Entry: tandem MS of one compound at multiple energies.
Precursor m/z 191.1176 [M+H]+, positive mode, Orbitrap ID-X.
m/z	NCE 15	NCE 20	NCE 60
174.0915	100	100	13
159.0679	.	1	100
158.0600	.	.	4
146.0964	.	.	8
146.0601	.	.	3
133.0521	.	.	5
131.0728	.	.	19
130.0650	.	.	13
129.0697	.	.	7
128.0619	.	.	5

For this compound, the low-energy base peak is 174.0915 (C11H12NO+) and the high-energy base peak is 159.0679 (C10H9NO+).
FRAGMENTS	174.0915 C11H12NO+; 159.0679 C10H9NO+; 131.0728 C9H9N+; 130.0650 C9H8N+
FORMULA	C11H14N2O
CLASS	Organoheterocyclic compounds > Indoles and derivatives > Tryptamines and derivatives
NAME	2-Methyl-5-hydroxytryptamine
SMILES	Cc1[nH]c2ccc(O)cc2c1CCN
